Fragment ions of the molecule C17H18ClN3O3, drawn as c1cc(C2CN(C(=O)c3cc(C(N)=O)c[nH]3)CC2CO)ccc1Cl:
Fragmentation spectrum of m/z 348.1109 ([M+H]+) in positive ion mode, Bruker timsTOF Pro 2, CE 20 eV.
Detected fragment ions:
    MZ 348.112 INT 62
    MZ 305.106 INT 3
    MZ 212.084 INT 100
    MZ 194.074 INT 7
    MZ 177.047 INT 4
    MZ 137.035 INT 5
CCS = 190.4
